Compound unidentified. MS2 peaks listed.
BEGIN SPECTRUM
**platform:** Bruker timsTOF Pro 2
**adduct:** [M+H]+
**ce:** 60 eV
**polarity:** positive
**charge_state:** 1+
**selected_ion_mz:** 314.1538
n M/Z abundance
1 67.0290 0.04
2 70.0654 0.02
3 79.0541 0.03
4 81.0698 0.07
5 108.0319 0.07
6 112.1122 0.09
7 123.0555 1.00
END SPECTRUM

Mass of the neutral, [M+H]+ basis: 314.1538 - 1.0073 = 313.1465 Da
Accurate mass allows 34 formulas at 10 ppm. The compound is C14H23N3O3S (+1.6 ppm, 5 rings plus double bonds).
Working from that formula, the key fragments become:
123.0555 C6H7N2O+, loss of C8H17NO2S
112.1122 C7H14N+, loss of C7H10N2O3S
108.0319 C5H4N2O+, loss of C9H20NO2S
81.0698 C6H9+, loss of C8H15N3O3S
67.0290 C3H3N2+, loss of C11H21NO3S
Proposed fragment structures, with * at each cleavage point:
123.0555 *C(=O)c1cc(CC)n[nH]1
112.1122 *C1CCCCC1N(*)C
108.0319 *Cc1cc(C(*)=O)[nH]n1
81.0698 *C1CCCCC1*
Annotation: CCc1cc(C(=O)N(C)C2CCCCC2S(C)(=O)=O)[nH]n1, C14H23N3O3S
